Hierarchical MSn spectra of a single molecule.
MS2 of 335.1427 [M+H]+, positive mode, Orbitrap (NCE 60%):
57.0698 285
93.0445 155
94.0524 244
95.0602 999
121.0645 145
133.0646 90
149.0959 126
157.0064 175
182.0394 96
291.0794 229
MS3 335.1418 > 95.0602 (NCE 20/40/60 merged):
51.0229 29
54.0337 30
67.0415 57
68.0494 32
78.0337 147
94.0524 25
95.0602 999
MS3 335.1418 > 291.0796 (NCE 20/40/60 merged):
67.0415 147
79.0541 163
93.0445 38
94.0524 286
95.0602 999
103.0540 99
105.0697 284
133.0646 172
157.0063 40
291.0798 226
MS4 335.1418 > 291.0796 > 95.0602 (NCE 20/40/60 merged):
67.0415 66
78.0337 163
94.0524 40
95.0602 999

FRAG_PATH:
C17H23N2O3S+ -(C12H16O3S)-> C5H7N2+
C17H23N2O3S+ -(C3H8)-> C14H15N2O3S+ -(C9H8O3S)-> C5H7N2+
formula: C17H22N2O3S
smiles: CCOc1ccc(C(C)(C)C)cc1S(=O)(=O)Nc1ccncc1
name: 5-tert-Butyl-2-ethoxy-N-pyridin-4-yl-benzenesulfonamide
